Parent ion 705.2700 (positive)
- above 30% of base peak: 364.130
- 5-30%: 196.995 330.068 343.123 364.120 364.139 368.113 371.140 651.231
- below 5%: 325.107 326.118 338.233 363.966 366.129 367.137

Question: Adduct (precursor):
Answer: [2M+Na]+
Question: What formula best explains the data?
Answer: C15H23N3O4S
Question: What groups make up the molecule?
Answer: ester; methoxy; sulfonamide; pyrazole
Question: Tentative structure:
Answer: COC(=O)C1C2CCC(C2)C1NS(=O)(=O)c1c(C)nn(C)c1C
Question: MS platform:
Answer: Bruker timsTOF Pro 2
Question: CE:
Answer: 60 eV
Question: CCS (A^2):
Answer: 260.1
